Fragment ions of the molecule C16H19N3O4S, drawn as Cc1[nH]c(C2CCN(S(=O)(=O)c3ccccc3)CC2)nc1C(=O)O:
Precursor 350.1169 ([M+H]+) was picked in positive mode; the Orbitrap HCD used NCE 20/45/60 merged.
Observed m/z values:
below 5% | 122.0838, 135.0553, 162.1028
5-30% | 56.0494, 82.0525, 82.0650, 95.0491, 108.0681, 121.0760, 134.0839, 135.0917, 153.0659, 178.0978, 190.0977
above 30% of base peak | 163.1105, 350.1168
